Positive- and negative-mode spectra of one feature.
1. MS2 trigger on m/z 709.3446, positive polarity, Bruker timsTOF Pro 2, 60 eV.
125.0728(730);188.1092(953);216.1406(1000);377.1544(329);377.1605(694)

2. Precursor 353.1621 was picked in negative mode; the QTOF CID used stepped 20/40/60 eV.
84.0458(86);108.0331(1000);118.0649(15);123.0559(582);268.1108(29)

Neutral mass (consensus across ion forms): 354.1687 from 709.3446 as [2M+H]+; 354.1694 from 353.1621 as [M-H]-
formula	C19H22N4O3
fragments	from the [2M+H]+ precursor, 125.0728 C6H9N2O+
smiles	C1CCC(=O)N1CC(NC(=O)Nc1cccnc1OC)c1ccccc1
